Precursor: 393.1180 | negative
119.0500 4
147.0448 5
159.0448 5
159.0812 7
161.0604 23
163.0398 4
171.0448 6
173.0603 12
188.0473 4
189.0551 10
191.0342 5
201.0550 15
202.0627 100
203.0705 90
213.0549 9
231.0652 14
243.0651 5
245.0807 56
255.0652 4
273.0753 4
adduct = [M-H]-
neutral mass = 394.1264
formula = C19H22O9
fragments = 245.0807 C14H13O4-, 203.0705 C12H11O3-, 202.0627 C12H10O3-
class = Carbohydrates and carbohydrate conjugates
np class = Polyketides > Chromanes
smiles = CC(=O)Cc1cc(=O)c2c(C)cc(O)c(C3OC(CO)C(O)C(O)C3O)c2o1
name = Aloeresin B
main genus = Aloe
instrument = Orbitrap ID-X
collision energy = NCE 60%
